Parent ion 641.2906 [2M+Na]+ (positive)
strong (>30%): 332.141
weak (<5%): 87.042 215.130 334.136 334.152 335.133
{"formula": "C15H23N3O2S", "precursor_ion": "C30H46N6NaO4S2+", "instrument": "Bruker timsTOF Pro 2", "collision_energy": "20/40/60 eV combined", "ccs": "236.6"}
